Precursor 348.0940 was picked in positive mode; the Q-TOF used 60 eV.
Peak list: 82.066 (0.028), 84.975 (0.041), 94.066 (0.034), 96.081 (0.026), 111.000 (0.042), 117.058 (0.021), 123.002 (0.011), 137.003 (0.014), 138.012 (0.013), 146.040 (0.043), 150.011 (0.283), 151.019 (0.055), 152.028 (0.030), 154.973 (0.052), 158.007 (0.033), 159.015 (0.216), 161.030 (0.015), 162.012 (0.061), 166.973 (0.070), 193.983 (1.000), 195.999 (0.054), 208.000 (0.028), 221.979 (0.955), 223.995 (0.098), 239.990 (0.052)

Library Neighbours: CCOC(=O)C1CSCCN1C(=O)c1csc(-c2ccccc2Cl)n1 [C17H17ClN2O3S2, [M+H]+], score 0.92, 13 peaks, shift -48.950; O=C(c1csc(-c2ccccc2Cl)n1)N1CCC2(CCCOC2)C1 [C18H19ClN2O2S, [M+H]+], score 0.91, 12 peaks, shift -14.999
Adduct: [M+H]+
Formula: C17H18ClN3OS
Groups: amide; tertiary amine; benzene ring; pyrrolidine; thiazole; aryl chloride
Smiles: CN1CC2CN(C(=O)c3csc(-c4cccc(Cl)c4)n3)CC2C1
Name: 4-[(3aR,6aS)-5-methyl-octahydropyrrolo[3,4-c]pyrrole-2-carbonyl]-2-(3-chlorophenyl)-1,3-thiazole
